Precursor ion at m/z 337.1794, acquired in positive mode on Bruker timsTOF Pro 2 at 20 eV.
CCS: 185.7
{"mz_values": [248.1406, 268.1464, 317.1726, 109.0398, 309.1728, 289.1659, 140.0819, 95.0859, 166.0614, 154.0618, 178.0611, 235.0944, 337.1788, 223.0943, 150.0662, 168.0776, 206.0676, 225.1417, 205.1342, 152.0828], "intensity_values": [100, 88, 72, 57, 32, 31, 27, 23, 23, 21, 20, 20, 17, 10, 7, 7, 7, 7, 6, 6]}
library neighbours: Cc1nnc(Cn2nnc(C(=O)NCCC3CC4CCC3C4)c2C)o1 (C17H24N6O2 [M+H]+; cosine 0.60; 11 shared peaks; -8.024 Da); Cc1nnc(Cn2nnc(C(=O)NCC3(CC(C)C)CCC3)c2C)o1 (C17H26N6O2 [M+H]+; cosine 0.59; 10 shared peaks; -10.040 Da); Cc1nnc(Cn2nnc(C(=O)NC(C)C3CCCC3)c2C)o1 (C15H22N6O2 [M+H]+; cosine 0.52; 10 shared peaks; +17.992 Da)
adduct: [M+H]+
formula: C15H21FN6O2
fragments: 317.1726 C15H21N6O2+, 109.0398 C5H5N2O+, 95.0859 C7H11+
neutral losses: FH (hydrogen fluoride) to 317.1726
rdbe: 8
groups: amide
smiles: C1CC(F)CCC1CNC(=O)c1nnn(Cc2nnc(C)o2)c1C
